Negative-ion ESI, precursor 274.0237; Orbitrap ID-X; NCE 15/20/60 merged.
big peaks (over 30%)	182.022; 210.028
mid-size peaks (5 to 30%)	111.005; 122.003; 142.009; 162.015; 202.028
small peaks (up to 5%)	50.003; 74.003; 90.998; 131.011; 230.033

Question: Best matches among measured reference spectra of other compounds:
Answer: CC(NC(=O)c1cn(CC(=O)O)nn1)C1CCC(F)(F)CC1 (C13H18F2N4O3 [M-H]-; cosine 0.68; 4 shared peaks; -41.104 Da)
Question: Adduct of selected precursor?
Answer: [M-H]-
Question: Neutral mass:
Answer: 275.0318
Question: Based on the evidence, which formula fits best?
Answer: C10H5F4N3O2
Question: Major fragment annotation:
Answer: 210.028 C9H3F3N3-
Question: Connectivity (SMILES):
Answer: O=C(O)c1nnn(-c2ccccc2F)c1C(F)(F)F
Question: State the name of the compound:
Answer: 1-(2-fluorophenyl)-5-(trifluoromethyl)-1H-1,2,3-triazole-4-carboxylic acid
